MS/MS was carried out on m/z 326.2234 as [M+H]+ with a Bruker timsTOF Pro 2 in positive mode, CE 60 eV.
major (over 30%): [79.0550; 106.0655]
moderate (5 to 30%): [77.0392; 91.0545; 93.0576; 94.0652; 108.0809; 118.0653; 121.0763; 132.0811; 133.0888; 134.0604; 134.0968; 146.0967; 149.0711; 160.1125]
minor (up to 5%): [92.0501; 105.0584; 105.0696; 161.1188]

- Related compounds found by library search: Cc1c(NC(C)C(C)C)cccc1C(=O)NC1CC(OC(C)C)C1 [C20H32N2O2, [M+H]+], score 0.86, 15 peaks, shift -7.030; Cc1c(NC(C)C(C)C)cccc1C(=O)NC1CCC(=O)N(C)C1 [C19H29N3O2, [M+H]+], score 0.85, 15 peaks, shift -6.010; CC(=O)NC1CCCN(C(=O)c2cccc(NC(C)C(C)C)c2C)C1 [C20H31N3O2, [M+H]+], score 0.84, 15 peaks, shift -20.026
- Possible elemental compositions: C20H27N3O (+2.2 ppm), C12H31N5O3S (+4.2 ppm), C14H29F2N3O3 (-4.8 ppm), C14H32ClN3O3 (+8.9 ppm); 16 CHNOPSFCl formulas within 10 ppm
- Predicted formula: C20H27N3O
- What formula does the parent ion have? C20H28N3O+
- Predicted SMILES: n1ccc(CNC(=O)c2cccc(NC(C)C(C)C)c2C)c(C)c1
